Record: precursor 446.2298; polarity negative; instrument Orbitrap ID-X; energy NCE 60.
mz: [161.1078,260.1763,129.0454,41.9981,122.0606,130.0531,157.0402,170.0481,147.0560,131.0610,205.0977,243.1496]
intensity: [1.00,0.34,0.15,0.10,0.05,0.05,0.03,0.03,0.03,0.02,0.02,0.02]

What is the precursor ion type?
[M-H]-
Elemental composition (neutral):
C24H29N7O2
Which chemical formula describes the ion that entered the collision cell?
C24H28N7O2-
Structure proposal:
CCCC(NC(=O)Cc1ccc(-n2cnnn2)cc1)C(=O)Nc1cccc(N2CCCC2)c1
